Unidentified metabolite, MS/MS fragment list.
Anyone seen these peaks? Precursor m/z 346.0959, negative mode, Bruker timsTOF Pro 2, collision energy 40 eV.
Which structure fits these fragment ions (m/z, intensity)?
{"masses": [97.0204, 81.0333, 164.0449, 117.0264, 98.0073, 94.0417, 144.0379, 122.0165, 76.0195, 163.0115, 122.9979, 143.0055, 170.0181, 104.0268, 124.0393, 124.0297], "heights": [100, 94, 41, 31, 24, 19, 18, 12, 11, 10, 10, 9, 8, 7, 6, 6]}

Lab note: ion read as [M-H]-, so M = 346.0959 + 1.0073 = 347.1032 Da.
79 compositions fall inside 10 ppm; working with C13H16F3N5OS (+1.2 ppm; RDBE 7).
What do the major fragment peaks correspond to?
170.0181 C6H2F2N3O-, loss of C7H13FN2S
164.0449 C5H5F3N3-, loss of C8H10N2OS
144.0379 C5H4F2N3-, loss of C8H11FN2OS
122.0165 C5HFN3-, loss of C8H14F2N2OS
98.0073 C4H4NS-, loss of C9H11F3N4O
With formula C13H16F3N5OS, the structure that explains the spectrum is Cc1cnc(C(C)(C)NC(=O)Nc2cnn(CC(F)(F)F)c2)s1.
A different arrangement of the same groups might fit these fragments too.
